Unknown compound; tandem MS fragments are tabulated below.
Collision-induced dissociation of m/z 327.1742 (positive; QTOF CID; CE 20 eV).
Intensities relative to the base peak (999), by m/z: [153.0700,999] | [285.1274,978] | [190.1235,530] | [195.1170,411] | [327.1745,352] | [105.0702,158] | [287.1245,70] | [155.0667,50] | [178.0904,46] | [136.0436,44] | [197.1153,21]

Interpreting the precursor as [M+H]+ gives M = 327.1742 - 1.0073, i.e. 326.1669 Da.
Taking C16H26N2O3S from the 38 candidates at 10 ppm (+1.6 ppm error, RDBE 5).
Main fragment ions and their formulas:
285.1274 C13H21N2O3S+, loss of propene (C3H6)
190.1235 C12H16NO+, loss of C4H11NO2S
178.0904 C7H16NO2S+, loss of C9H11NO
136.0436 C4H10NO2S+, loss of C12H17NO
105.0702 C8H9+, loss of C8H18N2O3S
Substructures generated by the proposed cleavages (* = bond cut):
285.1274 *N(CCCNC(=O)Cc1ccccc1C)S(C)(=O)=O
190.1235 *CCCNC(=O)Cc1ccccc1C
178.0904 *CCCN(C(C)C)S(C)(=O)=O
136.0436 *N(C(C)C)S(C)(=O)=O
Top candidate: 2-(2-methylphenyl)-N-{3-[N-(propan-2-yl)methanesulfonamido]propyl}acetamide, C16H26N2O3S, SMILES Cc1ccccc1CC(=O)NCCCN(C(C)C)S(C)(=O)=O
